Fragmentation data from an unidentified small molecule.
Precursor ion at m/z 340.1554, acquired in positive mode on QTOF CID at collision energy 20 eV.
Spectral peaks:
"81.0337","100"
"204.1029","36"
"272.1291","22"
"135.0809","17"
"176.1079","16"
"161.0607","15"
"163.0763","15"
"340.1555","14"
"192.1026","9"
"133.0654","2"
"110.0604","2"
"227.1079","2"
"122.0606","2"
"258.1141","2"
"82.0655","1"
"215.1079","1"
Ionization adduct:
[M+H]+
Best-fit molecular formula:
C20H21NO4
Structure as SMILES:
Cc1ccc(OCC(=O)N(Cc2ccco2)Cc2ccco2)cc1C
